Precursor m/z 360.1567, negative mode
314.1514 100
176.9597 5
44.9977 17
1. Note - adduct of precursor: [M+HCOO]-
2. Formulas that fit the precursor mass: C17H21N3O3 (+0.7 ppm), C15H23F2N3S (+1.3 ppm), C14H22FN3O4 (-3.0 ppm), C13H25F3NO2P (+3.2 ppm); 17 CHNOPSFCl formulas within 5 ppm
3. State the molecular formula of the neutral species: C17H21N3O3
4. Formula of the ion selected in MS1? C18H22N3O5-
5. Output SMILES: c1c(OC)ccc2ccc(NCC3(C(N)=O)CCOCC3)nc12
6. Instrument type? Orbitrap ID-X
7. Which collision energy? NCE 15
